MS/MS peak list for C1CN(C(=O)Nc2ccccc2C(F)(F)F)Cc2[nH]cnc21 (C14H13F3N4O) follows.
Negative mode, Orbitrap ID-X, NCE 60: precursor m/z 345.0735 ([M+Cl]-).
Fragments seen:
93.045 28
107.048 27
122.072 100
160.037 42
